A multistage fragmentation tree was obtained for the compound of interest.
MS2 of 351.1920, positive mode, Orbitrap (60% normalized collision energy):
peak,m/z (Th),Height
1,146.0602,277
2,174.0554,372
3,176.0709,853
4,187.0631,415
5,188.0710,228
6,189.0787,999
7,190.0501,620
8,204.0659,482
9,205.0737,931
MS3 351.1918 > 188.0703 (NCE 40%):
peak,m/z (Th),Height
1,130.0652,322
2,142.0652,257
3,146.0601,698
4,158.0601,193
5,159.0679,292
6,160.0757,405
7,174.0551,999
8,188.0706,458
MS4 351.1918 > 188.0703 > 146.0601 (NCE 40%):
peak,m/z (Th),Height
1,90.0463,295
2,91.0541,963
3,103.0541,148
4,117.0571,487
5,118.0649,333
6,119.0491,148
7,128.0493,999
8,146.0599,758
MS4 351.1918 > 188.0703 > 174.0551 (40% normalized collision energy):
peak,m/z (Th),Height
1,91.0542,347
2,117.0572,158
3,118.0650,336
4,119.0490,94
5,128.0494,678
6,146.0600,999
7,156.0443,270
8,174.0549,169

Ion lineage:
C18H27N2O5+ -(C7H17NO3)-> C11H10NO2+ -(C2H2O)-> C9H8NO+
C18H27N2O5+ -(C7H17NO3)-> C11H10NO2+ -(CH2)-> C10H8NO2+
Name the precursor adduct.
[M+H]+
What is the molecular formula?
C18H26N2O5
Tentative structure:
COc1cc2c(cc1OC)CN(C(=O)NC(CC(C)C)C(=O)O)CC2
